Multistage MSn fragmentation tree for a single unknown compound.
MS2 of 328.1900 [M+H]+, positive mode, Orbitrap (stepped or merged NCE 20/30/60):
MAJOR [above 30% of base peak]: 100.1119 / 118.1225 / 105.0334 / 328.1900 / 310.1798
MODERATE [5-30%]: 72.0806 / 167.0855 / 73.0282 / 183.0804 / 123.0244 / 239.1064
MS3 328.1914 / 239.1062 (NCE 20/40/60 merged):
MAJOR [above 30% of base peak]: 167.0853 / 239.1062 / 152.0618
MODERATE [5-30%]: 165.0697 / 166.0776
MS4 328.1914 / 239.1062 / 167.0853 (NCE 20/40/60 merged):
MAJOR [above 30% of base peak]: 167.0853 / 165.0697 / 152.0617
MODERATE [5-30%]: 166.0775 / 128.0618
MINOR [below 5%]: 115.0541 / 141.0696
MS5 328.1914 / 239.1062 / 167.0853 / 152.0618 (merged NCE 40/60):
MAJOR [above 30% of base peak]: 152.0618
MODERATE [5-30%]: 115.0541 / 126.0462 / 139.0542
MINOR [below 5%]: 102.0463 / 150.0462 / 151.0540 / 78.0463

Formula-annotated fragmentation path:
C20H26NO3+, minus C4H11NO gives C16H15O2+, minus C3H4O2 gives C13H11+, minus CH3 gives C12H8+
- Based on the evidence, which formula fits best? C20H25NO3
- Inferred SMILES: CCN(CC)CCOC(=O)C(O)(c1ccccc1)c1ccccc1
- Which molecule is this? Benactyzine
